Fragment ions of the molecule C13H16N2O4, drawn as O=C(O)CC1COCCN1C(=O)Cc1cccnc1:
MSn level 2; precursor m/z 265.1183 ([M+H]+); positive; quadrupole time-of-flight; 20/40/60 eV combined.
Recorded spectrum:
idx,Ion m/z,I(rel),ion
1,65.0395,2,C5H5+
2,86.0606,34,C4H8NO+
3,92.0501,42,C6H6N+
4,93.0578,40,C6H7N+
5,120.0449,62,C7H6NO+
6,138.0553,16,C7H8NO2+
7,146.0819,18,C6H12NO3+
8,163.0872,4,C9H11N2O+
9,205.0975,29,C11H13N2O2+
10,247.1087,4,C13H15N2O3+
11,265.1191,100,C13H17N2O4+
